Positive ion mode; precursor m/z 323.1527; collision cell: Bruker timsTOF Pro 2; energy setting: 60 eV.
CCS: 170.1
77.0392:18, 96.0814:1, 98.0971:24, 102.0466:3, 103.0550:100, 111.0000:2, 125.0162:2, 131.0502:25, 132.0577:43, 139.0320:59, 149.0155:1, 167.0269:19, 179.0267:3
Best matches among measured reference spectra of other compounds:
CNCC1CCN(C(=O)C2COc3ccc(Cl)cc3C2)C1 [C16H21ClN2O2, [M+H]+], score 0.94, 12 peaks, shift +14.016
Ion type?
[M+H]+
Formula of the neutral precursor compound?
C17H23ClN2O2
Determine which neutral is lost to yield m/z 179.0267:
C7H16N2O
RDB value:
7
Substructure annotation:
amide, secondary amine, benzene ring, piperidine, aryl chloride
Translate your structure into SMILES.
CNCC1CCCN(C(=O)C2COc3ccc(Cl)cc3C2)C1
